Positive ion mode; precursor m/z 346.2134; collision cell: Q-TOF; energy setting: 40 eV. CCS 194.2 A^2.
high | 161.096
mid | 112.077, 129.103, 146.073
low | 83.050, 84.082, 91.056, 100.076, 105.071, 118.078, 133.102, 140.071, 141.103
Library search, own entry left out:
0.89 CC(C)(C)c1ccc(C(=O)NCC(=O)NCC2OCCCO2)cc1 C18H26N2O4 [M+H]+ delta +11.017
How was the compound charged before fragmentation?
[M+H]+
Which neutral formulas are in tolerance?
C19H27N3O3 (+2.6 ppm), C16H31ClF3NO (+4.3 ppm), C12H24FN9O2 (+7.0 ppm), C17H26F3N3O (+9.6 ppm); 27 CHNOPSFCl formulas within 10 ppm
Give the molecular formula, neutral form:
C19H27N3O3
Can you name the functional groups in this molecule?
amide; benzene ring; pyrrolidine
Write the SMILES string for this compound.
CC1CN(C(=O)CNC(=O)c2ccc(C(C)(C)C)cc2)CC1C(N)=O
